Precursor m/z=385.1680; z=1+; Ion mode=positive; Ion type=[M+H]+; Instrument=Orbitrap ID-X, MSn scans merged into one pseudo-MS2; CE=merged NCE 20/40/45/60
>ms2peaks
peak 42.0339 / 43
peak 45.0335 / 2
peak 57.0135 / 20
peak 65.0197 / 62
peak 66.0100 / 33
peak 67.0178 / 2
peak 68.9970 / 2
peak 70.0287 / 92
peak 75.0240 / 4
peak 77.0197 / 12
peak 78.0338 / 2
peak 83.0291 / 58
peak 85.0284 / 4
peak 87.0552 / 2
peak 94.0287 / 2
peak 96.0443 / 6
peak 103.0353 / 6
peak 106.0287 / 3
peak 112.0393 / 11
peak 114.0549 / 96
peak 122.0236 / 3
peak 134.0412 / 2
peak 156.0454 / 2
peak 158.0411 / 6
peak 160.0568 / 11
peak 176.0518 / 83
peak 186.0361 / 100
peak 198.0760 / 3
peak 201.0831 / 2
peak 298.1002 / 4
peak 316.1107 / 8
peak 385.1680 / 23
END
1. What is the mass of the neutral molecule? 384.1609
2. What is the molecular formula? C17H22F2N4O4
3. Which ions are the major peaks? 186.0361 C8H6F2NO2+, 114.0549 C5H8NO2+, 70.0287 C3H4NO+
4. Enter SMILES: O=C(c1ccnc(OCC(F)F)c1)N1CCN(C(=O)N2CCOCC2)CC1
5. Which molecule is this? 4-{4-[2-(2,2-difluoroethoxy)pyridine-4-carbonyl]piperazine-1-carbonyl}morpholine
